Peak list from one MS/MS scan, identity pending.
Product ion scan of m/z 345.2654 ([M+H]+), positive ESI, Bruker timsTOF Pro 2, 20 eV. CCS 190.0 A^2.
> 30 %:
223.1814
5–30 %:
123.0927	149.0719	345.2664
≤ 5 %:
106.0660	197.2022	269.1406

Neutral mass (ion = [M+H]+): 345.2654 - 1.0073 = 344.2581 Da.
11 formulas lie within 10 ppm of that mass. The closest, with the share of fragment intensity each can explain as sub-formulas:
C20H32N4O +1.5 ppm, 98%
C17H33FN4O2 -1.8 ppm, 92%
C18H37N2O2P -3.3 ppm, 92%
C13H29FN10 +6.0 ppm, 93%
Under C20H32N4O, m/z 149.0719 reads as C8H9N2O+; under C13H29FN10 it has no valid formula.
C20H32N4O (+1.5 ppm, RDBE 7) gives the best fit to the product ions.
Going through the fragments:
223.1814 C13H23N2O+, loss of C7H10N2
149.0719 C8H9N2O+, loss of C12H24N2
123.0927 C7H11N2+, loss of C13H22N2O
Q: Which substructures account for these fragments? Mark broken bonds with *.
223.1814 *C(=O)NC1CCN(CC2CCCCC2)CC1
149.0719 *C(=O)NCc1ncccc1C
123.0927 *NCc1ncccc1C
The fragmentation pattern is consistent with Cc1cccnc1CNC(=O)NC1CCN(CC2CCCCC2)CC1, formula C20H32N4O.
